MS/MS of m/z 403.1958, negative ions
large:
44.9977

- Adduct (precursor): [M+HCOO]-
- Formula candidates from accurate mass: C11H27FN6O6 (0.0 ppm), C17H25F3N4O (-1.3 ppm), C20H24F2N4 (+1.9 ppm), C13H31ClN4O5 (-2.0 ppm), C12H28F2N6O2S (+3.8 ppm); 22 CHNOPSFCl formulas within 5 ppm
- Which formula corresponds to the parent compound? C17H25F3N4O
- What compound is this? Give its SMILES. CC(CN1CCN(C)CC1)NC(=O)NCc1cccc(C(F)(F)F)c1
- Annotated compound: 3-[1-(4-methylpiperazin-1-yl)propan-2-yl]-1-{[3-(trifluoromethyl)phenyl]methyl}urea
- MS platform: Orbitrap ID-X
- Energy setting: 60% (normalized)
